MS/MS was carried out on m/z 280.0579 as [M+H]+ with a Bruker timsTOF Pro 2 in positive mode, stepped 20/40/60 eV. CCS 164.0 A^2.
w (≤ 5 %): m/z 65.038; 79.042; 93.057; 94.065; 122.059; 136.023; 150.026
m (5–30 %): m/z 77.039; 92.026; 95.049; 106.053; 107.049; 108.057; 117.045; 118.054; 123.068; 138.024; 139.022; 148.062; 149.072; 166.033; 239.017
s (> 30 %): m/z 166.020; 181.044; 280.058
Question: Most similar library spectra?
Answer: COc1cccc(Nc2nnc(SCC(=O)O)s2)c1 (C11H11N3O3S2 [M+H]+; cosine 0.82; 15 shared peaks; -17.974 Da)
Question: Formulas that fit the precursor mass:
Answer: C12H13N3OS2 (+2.2 ppm), C10H15FNO3PS (+4.3 ppm), C20H6FN (+7.9 ppm), C13H14NO2PS (+8.4 ppm); 47 CHNOPSFCl formulas within 10 ppm
Question: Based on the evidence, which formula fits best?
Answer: C12H13N3OS2
Question: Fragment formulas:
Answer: 239.017 C9H9N3OS2+, 123.068 C7H9NO+, 122.059 C7H8NO+, 107.049 C7H7O+, 95.049 C6H7O+, 79.042 C5H5N+, 77.039 C6H5+, 65.038 C5H5+
Question: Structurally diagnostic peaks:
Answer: 77.039 = phenyl
Question: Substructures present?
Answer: methoxy; aniline nitrogen; thioether; benzene ring
Question: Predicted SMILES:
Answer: C=CCSc1nnc(Nc2cccc(OC)c2)s1
Question: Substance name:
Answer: N-(3-methoxyphenyl)-5-(prop-2-en-1-ylsulfanyl)-1,3,4-thiadiazol-2-amine
